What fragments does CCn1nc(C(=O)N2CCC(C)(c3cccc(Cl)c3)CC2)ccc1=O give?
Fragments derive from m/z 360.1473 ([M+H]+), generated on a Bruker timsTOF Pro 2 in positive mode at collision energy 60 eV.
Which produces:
95.014 ... 100.0
95.025 ... 28.4
97.040 ... 4.2
102.048 ... 5.6
103.055 ... 9.5
115.055 ... 31.8
116.062 ... 30.9
123.020 ... 26.5
128.062 ... 8.9
129.070 ... 21.4
130.078 ... 25.9
139.032 ... 7.5
142.079 ... 9.4
143.086 ... 18.9
151.032 ... 36.2
151.051 ... 27.9
165.048 ... 4.3
194.074 ... 7.3
210.105 ... 6.0
CCS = 188.0
